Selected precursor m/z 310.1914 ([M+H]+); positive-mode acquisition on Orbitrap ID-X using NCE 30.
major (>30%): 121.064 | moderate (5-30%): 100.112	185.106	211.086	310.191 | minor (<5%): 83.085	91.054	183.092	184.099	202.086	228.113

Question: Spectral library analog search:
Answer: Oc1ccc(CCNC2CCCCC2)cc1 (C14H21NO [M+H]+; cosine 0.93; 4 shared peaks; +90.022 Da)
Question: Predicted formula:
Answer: C19H23N3O
Question: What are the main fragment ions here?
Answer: 211.086 C13H11N2O+, 100.112 C6H14N+
Question: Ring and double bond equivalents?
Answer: 10
Question: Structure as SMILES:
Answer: O=C(Nc1ccc(Nc2ccccc2)cc1)NC1CCCCC1
Question: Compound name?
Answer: N-(4-anilinophenyl)-N'-cyclohexylurea
